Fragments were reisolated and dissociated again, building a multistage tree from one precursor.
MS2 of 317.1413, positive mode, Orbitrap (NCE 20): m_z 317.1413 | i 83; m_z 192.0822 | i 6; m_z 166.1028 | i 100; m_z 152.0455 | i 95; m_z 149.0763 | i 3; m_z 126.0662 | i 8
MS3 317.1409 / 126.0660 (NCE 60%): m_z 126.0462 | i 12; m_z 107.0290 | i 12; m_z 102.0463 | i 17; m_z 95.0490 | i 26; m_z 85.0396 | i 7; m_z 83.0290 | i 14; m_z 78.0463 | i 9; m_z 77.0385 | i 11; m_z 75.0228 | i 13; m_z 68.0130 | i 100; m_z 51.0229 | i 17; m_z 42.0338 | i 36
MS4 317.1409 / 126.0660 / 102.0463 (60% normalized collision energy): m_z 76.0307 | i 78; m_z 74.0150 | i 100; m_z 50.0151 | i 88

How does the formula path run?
C16H18FN4O2+, minus C11H10FNO gives C5H8N3O+
Q: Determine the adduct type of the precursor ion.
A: [M+H]+
Q: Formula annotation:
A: C16H17FN4O2
Q: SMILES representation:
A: COc1cc(NC(=O)N2CCc3cccc(F)c3C2C)ncn1
